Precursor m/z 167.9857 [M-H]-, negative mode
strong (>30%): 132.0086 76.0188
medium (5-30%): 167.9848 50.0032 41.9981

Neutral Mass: 168.9931
Formula: C7H4ClNO2
Fragments: 132.0086 C7H2NO2-; 41.9981 CNO-
Neutral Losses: ClH (hydrogen chloride) to 132.0086
Diagnostic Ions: 41.9981 = cyanate
Class: Benzoxazoles / Benzoxazolones
Groups: benzene ring, aryl chloride
Smiles: c1cc2oc(=O)[nH]c2cc1Cl
Name: chlorzoxazone
Instrument: Orbitrap ID-X
Collision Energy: 60% (normalized)
